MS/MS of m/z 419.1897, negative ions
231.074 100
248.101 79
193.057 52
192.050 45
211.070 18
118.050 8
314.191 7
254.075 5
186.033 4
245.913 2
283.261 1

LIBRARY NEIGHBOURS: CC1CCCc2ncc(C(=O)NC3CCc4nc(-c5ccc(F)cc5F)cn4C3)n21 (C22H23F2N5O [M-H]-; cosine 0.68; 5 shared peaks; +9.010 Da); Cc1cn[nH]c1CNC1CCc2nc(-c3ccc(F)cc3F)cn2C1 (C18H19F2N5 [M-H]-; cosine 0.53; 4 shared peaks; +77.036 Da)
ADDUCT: [M+HCOO]-
CANDIDATE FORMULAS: C20H24F2N4O (-0.9 ppm), C15H33ClFN2O3P (+3.6 ppm), C10H30N8O3S2 (+8.7 ppm), C25H26O3 (+8.8 ppm), C15H24F2N6O3 (+9.9 ppm); 65 CHNOPSFCl formulas within 10 ppm
FORMULA: C20H24F2N4O
FRAGMENTS: 248.101 C13H12F2N3-; 231.074 C13H9F2N2-; 193.057 C10H7F2N2-; 192.050 C10H6F2N2-
RDBE: 10
SMILES: CCN(CC1CC1)C(=O)NC1CCc2nc(-c3ccc(F)cc3F)cn2C1
INSTRUMENT: Bruker timsTOF Pro 2
COLLISION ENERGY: 60 eV
CCS: 208.6
